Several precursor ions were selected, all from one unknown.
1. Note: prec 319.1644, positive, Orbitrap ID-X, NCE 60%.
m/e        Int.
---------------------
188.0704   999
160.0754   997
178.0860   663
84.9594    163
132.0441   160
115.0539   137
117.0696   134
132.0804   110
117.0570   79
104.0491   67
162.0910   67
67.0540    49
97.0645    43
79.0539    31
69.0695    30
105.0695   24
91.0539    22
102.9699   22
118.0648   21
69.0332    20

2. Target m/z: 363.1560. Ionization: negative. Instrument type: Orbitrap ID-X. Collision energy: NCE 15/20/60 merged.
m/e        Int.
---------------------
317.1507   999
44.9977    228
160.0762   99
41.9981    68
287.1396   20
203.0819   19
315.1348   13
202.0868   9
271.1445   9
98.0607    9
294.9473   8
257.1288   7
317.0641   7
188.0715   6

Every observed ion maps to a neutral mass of 318.1571 from 319.1644 as [M+H]+, 318.1578 from 363.1560 as [M+HCOO]-.
- So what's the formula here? C17H22N2O4
- Which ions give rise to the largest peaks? from the [M+H]+ precursor, 188.0704 C11H10NO2+; 178.0860 C10H12NO2+; 160.0754 C10H10NO+; 132.0441 C8H6NO+; 115.0539 C9H7+
- Any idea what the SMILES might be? O=C(NC1(CO)CCOCC1)c1cccc(N2CCCC2=O)c1
